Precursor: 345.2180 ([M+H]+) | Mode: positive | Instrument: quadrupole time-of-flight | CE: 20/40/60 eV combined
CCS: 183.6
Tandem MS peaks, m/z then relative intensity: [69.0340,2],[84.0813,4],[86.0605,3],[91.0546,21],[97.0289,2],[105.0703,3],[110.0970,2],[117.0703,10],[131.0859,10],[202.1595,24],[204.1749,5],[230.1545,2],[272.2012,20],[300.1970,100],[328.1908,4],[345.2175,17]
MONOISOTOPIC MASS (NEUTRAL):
344.2100
Which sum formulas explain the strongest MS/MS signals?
328.1908 C20H26NO3+; 300.1970 C19H26NO2+; 272.2012 C18H26NO+; 204.1749 C14H22N+; 202.1595 C14H20N+; 131.0859 C10H11+; 117.0703 C9H9+; 91.0546 C7H7+
Assign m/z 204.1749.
C14H22N+
Do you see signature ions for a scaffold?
91.0546 = benzyl/tropylium; 84.0813 = tetrahydropyridinium (piperidine type)
Identify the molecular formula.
C20H28N2O3
SMILES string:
NC(=O)C1CCC(C(=O)N2CCCCC2CCCc2ccccc2)O1
